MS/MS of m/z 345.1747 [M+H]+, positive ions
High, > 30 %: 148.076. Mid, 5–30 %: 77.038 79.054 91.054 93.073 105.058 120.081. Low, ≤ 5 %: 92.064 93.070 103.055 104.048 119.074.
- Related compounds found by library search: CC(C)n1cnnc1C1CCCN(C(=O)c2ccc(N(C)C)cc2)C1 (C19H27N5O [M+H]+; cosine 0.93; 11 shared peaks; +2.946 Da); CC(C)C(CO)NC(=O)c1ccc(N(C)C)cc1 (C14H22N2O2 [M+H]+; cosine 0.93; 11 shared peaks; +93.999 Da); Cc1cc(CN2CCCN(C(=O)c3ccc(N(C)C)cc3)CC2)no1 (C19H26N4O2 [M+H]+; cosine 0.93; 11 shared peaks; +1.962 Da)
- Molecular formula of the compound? C18H24N4OS
- From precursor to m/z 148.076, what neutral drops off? C9H15N3S
- What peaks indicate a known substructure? 77.038 = phenyl
- Proposed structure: c1cc(C(=O)N2CCN(Cc3cnc(C)s3)CC2)ccc1N(C)C
- Instrument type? Bruker timsTOF Pro 2
- Which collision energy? 60 eV
- CCS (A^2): 285.1
